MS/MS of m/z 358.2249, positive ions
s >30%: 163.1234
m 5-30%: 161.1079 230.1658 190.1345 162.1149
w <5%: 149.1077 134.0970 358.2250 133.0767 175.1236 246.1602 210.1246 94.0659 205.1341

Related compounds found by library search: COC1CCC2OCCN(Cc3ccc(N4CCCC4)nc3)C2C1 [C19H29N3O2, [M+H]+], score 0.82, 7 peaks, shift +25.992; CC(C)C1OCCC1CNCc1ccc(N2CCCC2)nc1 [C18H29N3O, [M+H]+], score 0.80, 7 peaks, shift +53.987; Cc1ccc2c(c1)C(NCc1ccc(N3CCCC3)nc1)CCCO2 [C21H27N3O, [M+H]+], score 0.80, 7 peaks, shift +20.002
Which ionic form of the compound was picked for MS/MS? [M+H]+
Candidate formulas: C10H29FN9O2P (+2.9 ppm), C13H29F2N5O4 (-3.2 ppm), C19H27N5O2 (+3.2 ppm), C18H31NO6 (+7.0 ppm), C12H32N5O5P (+9.8 ppm); 28 CHNOPSFCl formulas within 10 ppm
Formula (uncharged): C19H27N5O2
Equivalents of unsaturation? 9
Functional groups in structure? alcohol, tertiary amine, pyridine, pyrrolidine, pyrazole
Output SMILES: n1cc(OC2CN(Cc3ccc(N4CCCC4)nc3)CC2O)cn1CC
What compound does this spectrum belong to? (3R,4R)-4-[(1-ethyl-1H-pyrazol-4-yl)oxy]-1-{[6-(pyrrolidin-1-yl)pyridin-3-yl]methyl}pyrrolidin-3-ol
Instrument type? Bruker timsTOF Pro 2
Which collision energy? 40 eV
Collision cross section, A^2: 187.0
